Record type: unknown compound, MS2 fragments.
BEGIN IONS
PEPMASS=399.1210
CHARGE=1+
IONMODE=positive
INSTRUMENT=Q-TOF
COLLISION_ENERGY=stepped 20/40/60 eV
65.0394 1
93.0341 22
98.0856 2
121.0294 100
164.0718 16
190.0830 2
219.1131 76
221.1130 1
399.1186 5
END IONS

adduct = [M+H]+
formula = C20H19ClN4O3
smiles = O=C(c1cccc(O)c1)N1CCN(Cc2nnc(-c3cccc(Cl)c3)o2)CC1
